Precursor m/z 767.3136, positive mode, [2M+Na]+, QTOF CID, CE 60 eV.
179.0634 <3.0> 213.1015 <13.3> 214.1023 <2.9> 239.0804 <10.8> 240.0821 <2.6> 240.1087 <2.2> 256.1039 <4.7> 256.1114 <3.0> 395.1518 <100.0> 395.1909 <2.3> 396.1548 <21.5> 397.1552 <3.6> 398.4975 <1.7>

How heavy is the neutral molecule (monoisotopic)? 372.1620. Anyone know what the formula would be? C19H24N4O2S. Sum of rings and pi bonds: 10. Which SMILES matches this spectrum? Cc1nc(C)c(C(C)NC(=O)NCC(=O)N2CCCc3ccccc32)s1.
